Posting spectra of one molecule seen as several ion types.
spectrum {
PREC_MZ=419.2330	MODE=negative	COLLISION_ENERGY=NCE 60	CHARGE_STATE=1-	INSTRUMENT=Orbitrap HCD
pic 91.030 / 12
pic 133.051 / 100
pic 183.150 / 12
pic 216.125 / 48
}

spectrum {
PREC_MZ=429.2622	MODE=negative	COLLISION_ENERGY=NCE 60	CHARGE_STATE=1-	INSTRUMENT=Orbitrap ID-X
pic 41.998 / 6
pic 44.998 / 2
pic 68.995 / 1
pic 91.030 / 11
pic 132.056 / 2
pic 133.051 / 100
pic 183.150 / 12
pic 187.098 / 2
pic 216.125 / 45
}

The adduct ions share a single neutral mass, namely 384.2636 from 419.2330 as [M+Cl]-, 384.2640 from 429.2622 as [M+HCOO]-.
{"formula": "C21H32N6O", "fragments": "from the [M+HCOO]- precursor, 216.125 C11H14N5-; 183.150 C10H19N2O-; 133.051 C6H5N4-; 41.998 CNO-", "smiles": "CC(C)CN1CCCC(C(=O)NCC(Nc2ncnn3cccc23)C2CC2)C1"}
